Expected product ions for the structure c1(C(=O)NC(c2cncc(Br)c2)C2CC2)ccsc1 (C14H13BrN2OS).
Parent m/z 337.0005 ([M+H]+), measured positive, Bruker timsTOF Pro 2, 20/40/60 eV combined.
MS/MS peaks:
ions = {
    110.9907: 52,
    130.0660: 8,
    157.9608: 6,
    194.9684: 6,
    207.9763: 5,
    209.9921: 11,
    337.0011: 100
}
Collision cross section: 174.4
